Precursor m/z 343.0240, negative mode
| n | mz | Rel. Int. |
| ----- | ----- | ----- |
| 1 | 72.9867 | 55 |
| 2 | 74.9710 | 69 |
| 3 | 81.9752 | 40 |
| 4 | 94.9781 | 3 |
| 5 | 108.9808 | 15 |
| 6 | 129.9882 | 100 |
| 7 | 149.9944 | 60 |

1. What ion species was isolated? [M-H]-
2. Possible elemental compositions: C13H11ClF2N4OS (+0.8 ppm), C12H11F2N4O2PS (+1.3 ppm), C8H15ClF2O10 (-2.6 ppm); 142 CHNOPSFCl formulas within 10 ppm
3. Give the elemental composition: C13H11ClF2N4OS
4. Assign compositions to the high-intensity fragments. 149.9944 C3H2F2N3S-, 129.9882 C3HFN3S-
5. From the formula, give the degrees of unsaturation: 9
6. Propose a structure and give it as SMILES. O=C(Nc1nnc(C(F)F)s1)NC1CCc2cc(Cl)ccc21
7. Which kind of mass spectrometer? Bruker timsTOF Pro 2
8. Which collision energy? 60 eV
9. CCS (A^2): 178.4
